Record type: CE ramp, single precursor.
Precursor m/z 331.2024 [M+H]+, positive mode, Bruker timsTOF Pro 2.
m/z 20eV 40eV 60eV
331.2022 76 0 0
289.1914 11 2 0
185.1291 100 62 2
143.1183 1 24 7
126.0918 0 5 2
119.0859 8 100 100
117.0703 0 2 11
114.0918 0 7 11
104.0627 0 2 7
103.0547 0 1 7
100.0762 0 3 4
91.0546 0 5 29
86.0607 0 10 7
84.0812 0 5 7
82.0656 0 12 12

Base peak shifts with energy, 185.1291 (C9H17N2O2+) first, then 119.0859 (C9H11+) at the top of the ramp.
Formula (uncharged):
C19H26N2O3
Assigned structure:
CC(=O)N1CCOC2CCN(C(=O)Cc3c(C)cccc3C)CC21
Which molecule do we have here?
1-{4-acetyl-octahydro-2H-pyrido[4,3-b][1,4]oxazin-6-yl}-2-(2,6-dimethylphenyl)ethan-1-one
